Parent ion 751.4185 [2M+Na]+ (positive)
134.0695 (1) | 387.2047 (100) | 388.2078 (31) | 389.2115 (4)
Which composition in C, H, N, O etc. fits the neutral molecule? C23H28N2O2. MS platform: Bruker timsTOF Pro 2. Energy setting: 60 eV. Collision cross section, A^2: 271.2.
